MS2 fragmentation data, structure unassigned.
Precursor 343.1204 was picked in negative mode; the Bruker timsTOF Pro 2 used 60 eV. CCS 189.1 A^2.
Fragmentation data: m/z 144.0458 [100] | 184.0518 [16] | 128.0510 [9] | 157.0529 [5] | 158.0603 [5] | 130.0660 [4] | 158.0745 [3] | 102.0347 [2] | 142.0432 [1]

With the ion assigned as [M-H]-, the free molecule has mass 343.1204 + 1.0073 = 344.1277.
Of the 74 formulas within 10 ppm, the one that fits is C20H16N4O2 (+1.0 ppm, RDBE 15).
Formulas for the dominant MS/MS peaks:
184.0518 C10H6N3O-, loss of C10H9NO
158.0603 C10H8NO-, loss of C10H7N3O
144.0458 C9H6NO-, loss of C11H9N3O
130.0660 C9H8N-, loss of C11H7N3O2
128.0510 C9H6N-, loss of C11H9N3O2
Each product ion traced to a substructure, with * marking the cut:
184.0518 *C(=O)Nc1ccc(-c2cc[nH]n2)cc1
158.0603 *Cn1ccc(=O)c2ccccc21
144.0458 *n1ccc(=O)c2ccccc21
We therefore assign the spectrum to O=C(Cn1ccc(=O)c2ccccc21)Nc1ccc(-c2cc[nH]n2)cc1, a compound of formula C20H16N4O2.
